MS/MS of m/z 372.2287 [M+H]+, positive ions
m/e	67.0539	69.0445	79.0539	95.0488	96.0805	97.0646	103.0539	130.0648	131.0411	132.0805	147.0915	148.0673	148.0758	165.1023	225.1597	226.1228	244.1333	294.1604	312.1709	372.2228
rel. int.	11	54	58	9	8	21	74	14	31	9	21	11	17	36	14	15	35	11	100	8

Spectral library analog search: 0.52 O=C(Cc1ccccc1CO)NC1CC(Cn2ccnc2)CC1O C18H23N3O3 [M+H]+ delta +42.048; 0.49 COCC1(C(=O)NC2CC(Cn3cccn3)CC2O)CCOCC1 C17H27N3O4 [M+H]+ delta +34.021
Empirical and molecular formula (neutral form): C21H29N3O3
SMILES: CC(C)OCc1ccccc1CC(=O)NC1CC(Cn2cccn2)CC1O
Instrument: Orbitrap ID-X
Energy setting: merged NCE 20/30/60
